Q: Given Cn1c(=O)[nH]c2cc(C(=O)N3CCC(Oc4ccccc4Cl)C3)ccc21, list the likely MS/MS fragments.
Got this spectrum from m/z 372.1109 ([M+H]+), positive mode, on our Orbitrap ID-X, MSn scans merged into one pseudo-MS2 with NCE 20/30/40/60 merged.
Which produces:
51.023 [3] [C4H3+] | 65.038 [23] [C5H5+] | 78.034 [2] [C5H4N+] | 92.049 [33] | 96.044 [3] [C5H6NO+] | 119.060 [34] [C7H7N2+] | 125.015 [3] [C7H6Cl+] | 147.055 [28] [C8H7N2O+] | 153.010 [3] [C8H6ClO+] | 165.066 [21] | 175.050 [100] [C9H7N2O2+] | 195.021 [2] [C10H8ClO2+] | 224.047 [2] [C11H11ClNO2+] | 244.108 [2] [C13H14N3O2+] | 372.110 [11] [C19H19ClN3O3+]
